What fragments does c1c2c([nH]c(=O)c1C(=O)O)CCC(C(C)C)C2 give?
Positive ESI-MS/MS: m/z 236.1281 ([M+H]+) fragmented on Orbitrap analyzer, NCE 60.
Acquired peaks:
m/z (Th) | 69.0698 | 79.0541 | 91.0542 | 93.0698 | 103.0542 | 105.0698 | 119.0730 | 120.0444 | 120.0808 | 121.0648 | 130.0651 | 136.0393 | 148.0393 | 154.0499 | 218.1176 | 236.1281
I(rel) | 32 | 45 | 42 | 59 | 30 | 32 | 32 | 36 | 27 | 38 | 32 | 48 | 29 | 45 | 63 | 100
assignment | C5H9+ | - | - | - | - | - | C8H9N+ | C7H6NO+ | C8H10N+ | - | C9H8N+ | C7H6NO2+ | C8H6NO2+ | C7H8NO3+ | C13H16NO2+ | C13H18NO3+
